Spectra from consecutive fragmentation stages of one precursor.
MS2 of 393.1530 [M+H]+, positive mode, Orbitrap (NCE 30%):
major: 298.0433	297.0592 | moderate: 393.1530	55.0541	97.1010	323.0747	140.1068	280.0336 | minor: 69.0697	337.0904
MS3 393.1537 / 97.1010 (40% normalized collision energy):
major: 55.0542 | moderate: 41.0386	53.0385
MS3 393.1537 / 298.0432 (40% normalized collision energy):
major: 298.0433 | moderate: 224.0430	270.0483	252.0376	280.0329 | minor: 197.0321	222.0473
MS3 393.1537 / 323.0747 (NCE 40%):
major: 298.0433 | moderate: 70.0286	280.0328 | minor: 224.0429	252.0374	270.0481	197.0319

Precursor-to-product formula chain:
C19H20F3N4O2+, minus C12H7F3N4O2 gives C7H13+
C19H20F3N4O2+, minus C4H14FN gives C15H6F2N3O2+
C19H20F3N4O2+, minus C5H10 gives C14H10F3N4O2+
Anyone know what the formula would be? C19H19F3N4O2. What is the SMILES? CC1CCCC(C)N1C(=O)c1cc2nc(-c3ccco3)cc(C(F)(F)F)n2n1.
